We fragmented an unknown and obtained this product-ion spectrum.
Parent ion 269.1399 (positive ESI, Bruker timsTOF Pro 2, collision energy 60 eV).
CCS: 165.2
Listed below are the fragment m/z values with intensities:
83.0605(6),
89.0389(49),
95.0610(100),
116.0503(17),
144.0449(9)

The [M+H]+ assignment implies a neutral mass of 269.1399 - 1.0073 = 268.1326 Da.
Within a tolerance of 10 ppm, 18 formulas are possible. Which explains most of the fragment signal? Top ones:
C15H16N4O +0.8 ppm, 100%
C12H17FN4O2 -3.5 ppm, 95%
C8H13FN10 +6.5 ppm, 100%
Tie-break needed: C15H16N4O = C8H13FN10 on fragment coverage. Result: C15H16N4O (+0.8 ppm, RDBE 10).
Assign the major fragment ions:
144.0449 C9H6NO+, loss of C6H11N3
116.0503 C8H6N+, loss of C7H11N3O
95.0610 C5H7N2+, loss of C10H10N2O
83.0605 C4H7N2+, loss of C11H10N2O
Portions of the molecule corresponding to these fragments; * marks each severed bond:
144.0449 *C(=O)c1cc2ccccc2[nH]1
116.0503 *c1cc2ccccc2[nH]1
95.0610 *Cc1nccn1C
83.0605 *c1nccn1C
Structure: CN(Cc1nccn1C)C(=O)c1cc2ccccc2[nH]1 (C15H16N4O).
